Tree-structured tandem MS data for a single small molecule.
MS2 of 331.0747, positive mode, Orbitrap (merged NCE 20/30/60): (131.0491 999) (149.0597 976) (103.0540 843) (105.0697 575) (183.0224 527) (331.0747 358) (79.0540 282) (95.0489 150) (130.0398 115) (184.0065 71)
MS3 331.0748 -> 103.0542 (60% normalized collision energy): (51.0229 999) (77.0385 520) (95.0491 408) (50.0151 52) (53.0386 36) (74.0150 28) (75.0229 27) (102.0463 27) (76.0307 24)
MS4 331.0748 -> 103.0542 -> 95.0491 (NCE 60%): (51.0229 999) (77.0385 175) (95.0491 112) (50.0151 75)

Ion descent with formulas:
C16H15N2O4S+ -(C8H8N2O4S)-> C8H7+
What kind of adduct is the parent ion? [M+H]+
Deduce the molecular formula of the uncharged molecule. C16H14N2O4S
Enter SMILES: N#Cc1ccccc1S(=O)(=O)NCCc1cccc(C(=O)O)c1
